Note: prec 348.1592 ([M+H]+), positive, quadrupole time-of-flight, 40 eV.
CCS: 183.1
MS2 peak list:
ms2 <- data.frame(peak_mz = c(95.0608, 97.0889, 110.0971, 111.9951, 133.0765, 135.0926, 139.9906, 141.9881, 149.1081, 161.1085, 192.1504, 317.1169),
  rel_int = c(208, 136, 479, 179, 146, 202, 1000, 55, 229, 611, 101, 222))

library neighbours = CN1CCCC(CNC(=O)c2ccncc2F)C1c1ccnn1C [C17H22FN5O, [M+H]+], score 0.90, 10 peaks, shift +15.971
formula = C17H22ClN5O
smiles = CN1CCCC(CNC(=O)c2ccncc2Cl)C1c1ccnn1C
